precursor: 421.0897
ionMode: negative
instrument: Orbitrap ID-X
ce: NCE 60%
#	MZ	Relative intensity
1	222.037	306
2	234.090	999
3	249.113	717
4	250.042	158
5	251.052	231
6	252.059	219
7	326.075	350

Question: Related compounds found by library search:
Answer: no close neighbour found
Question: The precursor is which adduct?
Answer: [M+Cl]-
Question: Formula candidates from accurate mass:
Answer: C23H24Cl2O (-0.3 ppm), C22H18N4OS (+0.4 ppm), C14H25ClF5O2P (+0.6 ppm), C10H21F2N8O2PS (-2.8 ppm), C14H22F3N2O5P (-4.0 ppm); 75 CHNOPSFCl formulas within 5 ppm
Question: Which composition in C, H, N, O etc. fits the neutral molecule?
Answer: C22H18N4OS
Question: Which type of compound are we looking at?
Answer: Aryl thioethers
Question: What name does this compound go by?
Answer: Axitinib
Question: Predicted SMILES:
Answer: CNC(=O)c1ccccc1Sc1ccc2c(C=Cc3ccccn3)n[nH]c2c1
